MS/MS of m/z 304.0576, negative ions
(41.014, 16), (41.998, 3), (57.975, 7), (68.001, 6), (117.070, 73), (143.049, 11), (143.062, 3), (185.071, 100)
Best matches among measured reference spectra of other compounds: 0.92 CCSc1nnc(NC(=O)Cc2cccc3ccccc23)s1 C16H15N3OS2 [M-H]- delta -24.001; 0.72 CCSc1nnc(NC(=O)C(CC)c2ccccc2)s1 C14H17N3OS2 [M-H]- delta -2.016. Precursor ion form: [M-H]-. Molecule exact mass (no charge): 305.0657. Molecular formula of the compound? C14H15N3OS2. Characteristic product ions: 41.998 = cyanate. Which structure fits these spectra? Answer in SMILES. CCSc1nnc(NC(=O)C2CC2c2ccccc2)s1. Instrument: Orbitrap ID-X. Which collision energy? 60% (normalized).
